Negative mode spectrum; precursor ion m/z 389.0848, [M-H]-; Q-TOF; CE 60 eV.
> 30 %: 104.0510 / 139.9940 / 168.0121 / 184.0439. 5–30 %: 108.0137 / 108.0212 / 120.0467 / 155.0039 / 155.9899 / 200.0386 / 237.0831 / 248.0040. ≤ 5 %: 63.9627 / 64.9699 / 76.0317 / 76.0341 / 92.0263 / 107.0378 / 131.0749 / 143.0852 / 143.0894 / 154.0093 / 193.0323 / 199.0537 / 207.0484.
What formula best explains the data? C15H22N2O6S2
Which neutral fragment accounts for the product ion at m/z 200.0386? C7H11NO3S
Which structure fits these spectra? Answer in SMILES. CC1CC(C(=O)O)CN(S(=O)(=O)c2ccc(S(=O)(=O)N(C)C)cc2)C1
